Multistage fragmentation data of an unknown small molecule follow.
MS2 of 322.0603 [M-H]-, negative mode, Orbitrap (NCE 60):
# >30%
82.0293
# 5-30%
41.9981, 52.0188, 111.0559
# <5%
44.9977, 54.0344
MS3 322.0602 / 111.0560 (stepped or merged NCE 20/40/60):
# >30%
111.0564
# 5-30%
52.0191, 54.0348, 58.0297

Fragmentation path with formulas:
C14H13ClN3O4-, minus C9H6ClNO3 gives C5H7N2O-
Which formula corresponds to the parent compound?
C14H14ClN3O4
Molecular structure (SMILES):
CN1N=C(C(=O)NC(C(=O)O)c2ccc(Cl)cc2)CCC1=O
